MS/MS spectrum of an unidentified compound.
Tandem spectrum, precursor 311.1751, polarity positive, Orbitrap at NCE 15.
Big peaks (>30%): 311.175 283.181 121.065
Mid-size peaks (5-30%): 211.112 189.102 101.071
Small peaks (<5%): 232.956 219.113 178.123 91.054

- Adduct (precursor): [M+H]+
- Report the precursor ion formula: C19H23N2O2+
- Any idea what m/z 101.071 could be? C4H9N2O+
- Assigned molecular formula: C19H22N2O2
- What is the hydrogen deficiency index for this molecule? 10
- Can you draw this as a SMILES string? COc1cccc(CN2CCN(Cc3ccccc3)C(=O)C2)c1
